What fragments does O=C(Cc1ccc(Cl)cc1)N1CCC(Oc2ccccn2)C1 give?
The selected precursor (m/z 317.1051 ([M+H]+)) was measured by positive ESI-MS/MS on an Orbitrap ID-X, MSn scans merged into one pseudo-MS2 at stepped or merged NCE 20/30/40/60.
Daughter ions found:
peak_list = [(317.105,19,"C17H18ClN2O2+"),(222.068,39,"C12H13ClNO+"),(148.075,4,"C9H10NO+"),(125.015,26,"C7H6Cl+"),(96.044,27,"C5H6NO+"),(89.038,3,"C7H5+"),(78.034,5,"C5H4N+"),(70.065,100,"C4H8N+"),(51.023,8,"C4H3+")]
